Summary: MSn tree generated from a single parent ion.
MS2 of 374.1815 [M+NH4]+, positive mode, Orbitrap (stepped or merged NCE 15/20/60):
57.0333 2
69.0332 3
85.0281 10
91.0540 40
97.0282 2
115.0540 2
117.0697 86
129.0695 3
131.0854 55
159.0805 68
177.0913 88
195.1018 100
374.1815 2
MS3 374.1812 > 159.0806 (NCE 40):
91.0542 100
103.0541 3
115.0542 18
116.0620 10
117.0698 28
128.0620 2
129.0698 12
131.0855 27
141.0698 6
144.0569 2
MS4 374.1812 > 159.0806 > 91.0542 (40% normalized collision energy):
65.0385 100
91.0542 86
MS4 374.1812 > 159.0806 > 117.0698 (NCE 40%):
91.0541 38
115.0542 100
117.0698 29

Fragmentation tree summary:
C17H28NO8+ -(C6H17NO7)-> C11H11O+ -(C4H4O)-> C7H7+
C17H28NO8+ -(C6H17NO7)-> C11H11O+ -(C2H2O)-> C9H9+
1. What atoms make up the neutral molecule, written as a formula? C17H24O8
2. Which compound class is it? Lipids and lipid-like molecules > Fatty Acyls > Fatty acyl glycosides
3. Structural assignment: O=C(O)CC(CCc1ccccc1)OC1OC(CO)C(O)C(O)C1O
